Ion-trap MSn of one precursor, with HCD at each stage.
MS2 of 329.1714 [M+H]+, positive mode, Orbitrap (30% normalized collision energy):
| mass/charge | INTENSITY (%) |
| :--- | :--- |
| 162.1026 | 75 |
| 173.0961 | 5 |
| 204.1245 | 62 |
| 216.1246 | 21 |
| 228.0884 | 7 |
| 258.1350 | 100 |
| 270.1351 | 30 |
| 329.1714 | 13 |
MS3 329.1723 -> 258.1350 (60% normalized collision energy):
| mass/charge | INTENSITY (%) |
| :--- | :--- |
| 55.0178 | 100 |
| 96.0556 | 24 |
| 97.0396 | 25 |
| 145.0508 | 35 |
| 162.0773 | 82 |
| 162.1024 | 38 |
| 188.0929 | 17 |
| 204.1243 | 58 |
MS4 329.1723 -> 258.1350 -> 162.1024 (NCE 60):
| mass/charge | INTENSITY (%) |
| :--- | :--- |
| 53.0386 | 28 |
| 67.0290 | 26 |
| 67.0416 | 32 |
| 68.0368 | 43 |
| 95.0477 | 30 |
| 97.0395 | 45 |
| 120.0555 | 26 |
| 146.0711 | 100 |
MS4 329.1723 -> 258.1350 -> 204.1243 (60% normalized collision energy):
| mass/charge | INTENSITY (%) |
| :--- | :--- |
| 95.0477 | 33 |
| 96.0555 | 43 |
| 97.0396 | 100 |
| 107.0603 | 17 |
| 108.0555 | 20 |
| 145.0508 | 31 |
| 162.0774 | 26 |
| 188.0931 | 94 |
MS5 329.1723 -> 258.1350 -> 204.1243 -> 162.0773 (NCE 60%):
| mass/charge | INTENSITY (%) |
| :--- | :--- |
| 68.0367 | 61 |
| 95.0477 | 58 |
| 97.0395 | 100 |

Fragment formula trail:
C16H21N6O2+ -(C3H5NO)-> C13H16N5O+ -(C4H4N2O)-> C9H12N3+
C16H21N6O2+ -(C3H5NO)-> C13H16N5O+ -(C3H2O)-> C10H14N5+ -(C3H6)-> C7H8N5+
{"formula": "C16H20N6O2", "smiles": "n1cccnc1-n1nc(C(C)C)cc1NC(=O)C1CN(C(C)=O)C1"}
